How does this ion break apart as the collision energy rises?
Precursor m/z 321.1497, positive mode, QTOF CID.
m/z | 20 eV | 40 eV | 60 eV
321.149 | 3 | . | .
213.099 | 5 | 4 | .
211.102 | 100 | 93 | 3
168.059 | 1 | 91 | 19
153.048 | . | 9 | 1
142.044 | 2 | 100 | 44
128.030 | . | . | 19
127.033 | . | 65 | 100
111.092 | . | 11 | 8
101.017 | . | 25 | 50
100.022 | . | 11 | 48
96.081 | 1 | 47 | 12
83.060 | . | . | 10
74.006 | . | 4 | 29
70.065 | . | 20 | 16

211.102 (C9H15N4S+) is most intense at low collision energy but is overtaken by 127.033 (C5H7N2S+) at high collision energy.
Question: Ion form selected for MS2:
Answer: [M+H]+
Question: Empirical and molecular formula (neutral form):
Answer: C14H20N6OS
Question: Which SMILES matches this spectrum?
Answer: C1CC1c1noc(C(C)N2CCN(c3nc(C)ns3)CC2)n1
